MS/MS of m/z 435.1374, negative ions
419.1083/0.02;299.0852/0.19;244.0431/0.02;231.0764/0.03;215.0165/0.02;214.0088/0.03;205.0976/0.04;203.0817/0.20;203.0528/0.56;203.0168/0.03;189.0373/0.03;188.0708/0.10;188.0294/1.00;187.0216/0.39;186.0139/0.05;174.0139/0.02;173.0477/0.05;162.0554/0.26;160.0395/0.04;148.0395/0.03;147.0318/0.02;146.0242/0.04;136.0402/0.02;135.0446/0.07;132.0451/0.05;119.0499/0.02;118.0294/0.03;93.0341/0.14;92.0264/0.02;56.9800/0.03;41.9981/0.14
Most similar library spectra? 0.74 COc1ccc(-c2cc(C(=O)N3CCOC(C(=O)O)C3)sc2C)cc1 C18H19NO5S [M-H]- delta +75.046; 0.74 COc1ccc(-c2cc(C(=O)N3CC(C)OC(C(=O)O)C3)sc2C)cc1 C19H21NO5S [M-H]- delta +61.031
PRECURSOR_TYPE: [M-H]-
neutral_monoisotopic_mass: 436.1457
Elemental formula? C24H24N2O4S
Which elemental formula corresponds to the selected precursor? C24H23N2O4S-
For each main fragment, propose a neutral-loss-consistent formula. 299.0852 C16H15N2O2S-; 203.0817 C11H11N2O2-; 203.0528 C12H11OS-; 188.0294 C11H8OS-; 187.0216 C11H7OS-; 162.0554 C9H8NO2-; 93.0341 C6H5O-; 41.9981 CNO-
What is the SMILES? COc1ccc(-c2cc(C(=O)N3CCN(C(=O)c4cccc(O)c4)CC3)sc2C)cc1
MS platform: Orbitrap ID-X
Energy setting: NCE 60%
